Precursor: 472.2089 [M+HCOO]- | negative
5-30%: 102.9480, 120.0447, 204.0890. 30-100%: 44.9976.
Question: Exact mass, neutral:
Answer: 427.2107
Question: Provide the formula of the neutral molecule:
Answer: C23H29N3O5
Question: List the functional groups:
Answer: lactam; methoxy; urea; benzene ring
Question: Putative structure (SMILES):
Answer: CCOc1ccc(N2CC(CNC(=O)NCc3ccc(OC)c(OC)c3)CC2=O)cc1
Question: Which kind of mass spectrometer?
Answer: Orbitrap ID-X
Question: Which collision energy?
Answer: NCE 60%
